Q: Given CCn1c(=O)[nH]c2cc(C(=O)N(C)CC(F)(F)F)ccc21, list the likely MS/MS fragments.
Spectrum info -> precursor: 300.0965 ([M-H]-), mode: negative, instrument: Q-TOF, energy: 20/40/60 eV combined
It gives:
mz,intensity,formula
132.033,12,C7H4N2O-
158.037,5,
160.064,10,C9H8N2O-
212.046,3,
216.021,7,
217.030,17,
230.037,4,C11H5FN3O2-
231.045,4,C11H6FN3O2-
232.053,12,C11H7FN3O2-
245.062,13,C12H8FN3O2-
252.059,5,C11H8F2N3O2-
260.084,10,C13H11FN3O2-
271.059,4,C11H8F3N3O2-
272.066,13,C11H9F3N3O2-
280.091,7,C13H12F2N3O2-
300.097,100,C13H13F3N3O2-
